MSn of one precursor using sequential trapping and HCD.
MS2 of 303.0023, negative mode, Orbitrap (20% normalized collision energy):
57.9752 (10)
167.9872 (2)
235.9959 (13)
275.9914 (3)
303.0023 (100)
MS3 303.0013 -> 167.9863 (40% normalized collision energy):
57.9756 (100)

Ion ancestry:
C12H7N4O2S2- -(C7H5NS)-> C5H2N3O2S-
1. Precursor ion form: [M-H]-
2. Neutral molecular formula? C12H8N4O2S2
3. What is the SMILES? N#CC1C(=O)Nc2[nH]c(=S)[nH]c(=O)c2C1c1cccs1
